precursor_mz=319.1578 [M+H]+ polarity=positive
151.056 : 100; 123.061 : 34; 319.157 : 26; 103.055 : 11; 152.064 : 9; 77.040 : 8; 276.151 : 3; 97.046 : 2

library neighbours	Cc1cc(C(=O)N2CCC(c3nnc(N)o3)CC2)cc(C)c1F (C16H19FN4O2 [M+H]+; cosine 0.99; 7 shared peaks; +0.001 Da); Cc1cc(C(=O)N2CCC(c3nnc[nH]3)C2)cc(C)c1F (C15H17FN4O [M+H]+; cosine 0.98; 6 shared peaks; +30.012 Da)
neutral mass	318.1492
formula	C16H19FN4O2
precursor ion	C16H20FN4O2+
fragments	151.056 C9H8FO+; 123.061 C8H8F+
groups	amide, benzene ring, piperidine, aryl fluoride
name	5-[1-(4-fluoro-3,5-dimethylbenzoyl)piperidin-3-yl]-1,3,4-oxadiazol-2-amine
smiles	Cc1cc(C(=O)N2CCCC(c3nnc(N)o3)C2)cc(C)c1F
instrument	Bruker timsTOF Pro 2
collision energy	stepped 20/40/60 eV
